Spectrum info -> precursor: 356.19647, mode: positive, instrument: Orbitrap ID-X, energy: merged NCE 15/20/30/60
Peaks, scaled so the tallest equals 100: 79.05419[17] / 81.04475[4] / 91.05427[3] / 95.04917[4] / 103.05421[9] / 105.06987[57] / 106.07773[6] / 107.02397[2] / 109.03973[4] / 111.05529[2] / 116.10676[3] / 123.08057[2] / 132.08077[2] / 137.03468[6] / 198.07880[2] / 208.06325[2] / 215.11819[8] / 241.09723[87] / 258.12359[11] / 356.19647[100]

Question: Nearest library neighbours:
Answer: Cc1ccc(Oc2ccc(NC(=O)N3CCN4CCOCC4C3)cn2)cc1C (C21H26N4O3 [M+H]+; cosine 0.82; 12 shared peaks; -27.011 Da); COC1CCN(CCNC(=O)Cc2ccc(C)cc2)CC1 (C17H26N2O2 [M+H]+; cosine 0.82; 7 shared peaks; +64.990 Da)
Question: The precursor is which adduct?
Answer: [M+H]+
Question: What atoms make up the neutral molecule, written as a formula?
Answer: C20H25N3O3
Question: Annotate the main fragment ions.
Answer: 258.12359 C14H16N3O2+, 241.09723 C14H13N2O2+, 215.11819 C13H15N2O+, 137.03468 C6H5N2O2+, 106.07773 C8H10+, 105.06987 C8H9+, 103.05421 C8H7+, 79.05419 C6H7+
Question: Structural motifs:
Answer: urea, benzene ring, pyridine
Question: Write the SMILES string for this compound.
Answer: Cc1cccc(Oc2ccc(NC(=O)NC3(C)CCOCC3)cn2)c1C
